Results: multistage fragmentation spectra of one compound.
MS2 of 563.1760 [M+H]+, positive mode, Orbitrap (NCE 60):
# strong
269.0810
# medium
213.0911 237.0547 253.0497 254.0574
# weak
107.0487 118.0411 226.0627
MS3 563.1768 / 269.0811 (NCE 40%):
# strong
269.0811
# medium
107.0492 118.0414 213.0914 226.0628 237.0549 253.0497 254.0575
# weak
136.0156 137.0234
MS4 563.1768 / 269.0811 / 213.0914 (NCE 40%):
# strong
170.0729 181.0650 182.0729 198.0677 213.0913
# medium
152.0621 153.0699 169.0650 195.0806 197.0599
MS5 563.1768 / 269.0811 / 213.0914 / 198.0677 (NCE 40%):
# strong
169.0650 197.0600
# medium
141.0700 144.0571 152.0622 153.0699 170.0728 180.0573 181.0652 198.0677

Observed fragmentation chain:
C27H31O13+, minus C11H18O9 gives C16H13O4+, minus C2O2 gives C14H13O2+, minus CH3 gives C13H10O2+
FORMULA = C27H30O13
CLASS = Phenylpropanoids and polyketides > Isoflavonoids > Isoflavonoid O-glycosides
SMILES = COc1ccc(-c2coc3cc(OC4OC(COC5OCC(O)(CO)C5O)C(O)C(O)C4O)ccc3c2=O)cc1
NAME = 4'-Methoxy-7-[6-O-D-apio-beta-D-furanosyl-beta-D-glucopyranosyloxy]isoflavone
REPORTED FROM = Glycosmis pentaphylla
